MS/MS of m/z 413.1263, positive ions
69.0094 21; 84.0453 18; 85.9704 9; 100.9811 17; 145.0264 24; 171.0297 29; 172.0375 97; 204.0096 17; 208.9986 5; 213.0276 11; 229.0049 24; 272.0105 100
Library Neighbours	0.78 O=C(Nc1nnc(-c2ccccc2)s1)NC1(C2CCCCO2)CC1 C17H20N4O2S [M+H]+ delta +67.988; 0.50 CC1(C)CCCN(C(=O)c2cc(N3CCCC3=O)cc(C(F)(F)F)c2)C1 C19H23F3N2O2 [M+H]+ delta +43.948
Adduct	[M+H]+
Neutral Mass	412.1181
Formula	C18H19F3N4O2S
Smiles	CC1CN(C(=O)Nc2nnc(-c3ccc(C(F)(F)F)cc3)s2)CC(C2CC2)O1
Instrument	Bruker timsTOF Pro 2
Collision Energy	60 eV
Ccs	203.5
